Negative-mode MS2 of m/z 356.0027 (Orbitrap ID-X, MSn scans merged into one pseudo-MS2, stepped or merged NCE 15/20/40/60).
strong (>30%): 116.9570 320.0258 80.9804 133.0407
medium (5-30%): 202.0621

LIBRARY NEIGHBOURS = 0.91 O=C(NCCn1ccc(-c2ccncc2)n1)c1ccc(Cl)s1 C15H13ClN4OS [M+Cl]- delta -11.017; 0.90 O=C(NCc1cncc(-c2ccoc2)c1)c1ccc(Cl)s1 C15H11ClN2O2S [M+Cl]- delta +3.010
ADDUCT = [M+Cl]-
CANDIDATE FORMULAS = C12H14ClFNO4P (0.0 ppm), C14H12ClN3O2S (-1.8 ppm), C11H12FNO7S (+4.5 ppm); 39 CHNOPSFCl formulas within 5 ppm
FORMULA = C14H12ClN3O2S
FRAGMENTS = 320.0258 C14H11ClN3O2S-; 202.0621 C10H8N3O2-; 133.0407 C7H5N2O-; 116.9570 C4H2ClS-; 80.9804 C4HS-
SMILES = O=C(NCCn1cc(-c2ccoc2)cn1)c1ccc(Cl)s1
